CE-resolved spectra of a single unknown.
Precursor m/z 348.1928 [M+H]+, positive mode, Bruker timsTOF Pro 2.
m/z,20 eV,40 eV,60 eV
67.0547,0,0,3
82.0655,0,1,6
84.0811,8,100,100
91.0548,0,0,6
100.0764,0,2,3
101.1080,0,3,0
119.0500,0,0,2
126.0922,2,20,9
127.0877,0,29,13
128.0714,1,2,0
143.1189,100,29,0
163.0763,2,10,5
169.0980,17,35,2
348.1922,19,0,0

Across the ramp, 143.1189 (C7H15N2O+) is the base peak at the low end and 84.0811 (C5H10N+) at the high end.
Q: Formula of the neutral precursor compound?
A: C18H25N3O4
Q: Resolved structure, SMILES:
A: CC(=O)NC1CCCN(C(=O)NCCc2ccc3c(c2)OCCO3)C1
